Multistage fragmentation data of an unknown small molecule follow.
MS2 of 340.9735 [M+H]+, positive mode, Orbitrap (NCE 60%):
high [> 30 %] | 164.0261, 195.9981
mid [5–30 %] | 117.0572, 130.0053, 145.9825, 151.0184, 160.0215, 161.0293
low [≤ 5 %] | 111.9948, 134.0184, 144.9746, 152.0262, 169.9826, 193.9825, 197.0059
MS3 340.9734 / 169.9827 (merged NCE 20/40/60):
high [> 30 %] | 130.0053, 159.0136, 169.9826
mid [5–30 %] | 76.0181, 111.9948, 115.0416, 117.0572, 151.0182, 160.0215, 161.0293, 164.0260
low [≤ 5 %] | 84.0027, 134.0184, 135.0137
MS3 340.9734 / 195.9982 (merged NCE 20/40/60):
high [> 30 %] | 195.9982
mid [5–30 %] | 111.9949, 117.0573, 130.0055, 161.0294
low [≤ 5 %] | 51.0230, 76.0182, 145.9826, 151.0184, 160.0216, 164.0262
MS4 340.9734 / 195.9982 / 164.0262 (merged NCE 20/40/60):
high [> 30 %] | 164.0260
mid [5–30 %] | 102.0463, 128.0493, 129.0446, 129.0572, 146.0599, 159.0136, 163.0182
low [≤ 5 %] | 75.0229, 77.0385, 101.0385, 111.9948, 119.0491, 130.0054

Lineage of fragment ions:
C14H11Cl2N2S2+, minus C5H4ClNS gives C9H7ClNS+, minus S gives C9H7ClN+
{"formula": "C14H10Cl2N2S2", "smiles": "Clc1ccc(SCC#CCSc2ccc(Cl)cn2)nc1"}
